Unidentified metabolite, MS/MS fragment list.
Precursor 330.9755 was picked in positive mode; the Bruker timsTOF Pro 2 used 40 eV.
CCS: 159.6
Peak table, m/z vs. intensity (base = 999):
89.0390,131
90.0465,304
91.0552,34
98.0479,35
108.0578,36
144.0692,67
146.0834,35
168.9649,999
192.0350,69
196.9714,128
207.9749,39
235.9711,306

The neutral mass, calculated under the [M+H]+ assumption, is 330.9755 - 1.0073 = 329.9682 Da.
Allowing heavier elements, C11H11BrN2O3S fits at +2.6 ppm (RDBE 7).
Annotated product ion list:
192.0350 C9H8N2OS+, loss of C2H4BrO2
168.9649 C7H6Br+, loss of C4H6N2O3S
98.0479 C4H6N2O+, loss of C7H6BrO2S
90.0465 C7H6+, loss of C4H6BrN2O3S
89.0390 C7H5+, loss of C4H7BrN2O3S
Structure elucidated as Cc1ccc(Br)c(S(=O)(=O)Nc2cc(C)on2)c1; its formula is C11H11BrN2O3S.
